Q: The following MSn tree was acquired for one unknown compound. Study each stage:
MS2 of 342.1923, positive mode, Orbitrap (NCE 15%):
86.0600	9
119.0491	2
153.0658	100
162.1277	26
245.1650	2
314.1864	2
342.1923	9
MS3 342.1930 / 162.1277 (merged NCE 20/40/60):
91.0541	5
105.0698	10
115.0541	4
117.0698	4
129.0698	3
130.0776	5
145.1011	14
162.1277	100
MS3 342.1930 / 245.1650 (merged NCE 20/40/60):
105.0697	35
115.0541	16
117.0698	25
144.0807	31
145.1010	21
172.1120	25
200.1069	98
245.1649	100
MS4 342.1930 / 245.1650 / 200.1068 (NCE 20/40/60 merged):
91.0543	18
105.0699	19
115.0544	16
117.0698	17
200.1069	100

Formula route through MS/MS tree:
C18H24N5O2+, minus C7H8N4O2 gives C11H16N+
adduct	[M+H]+
formula	C18H23N5O2
smiles	Cc1ccccc1C1CCN(C(=O)c2cn(CC(=O)N(C)C)nn2)C1
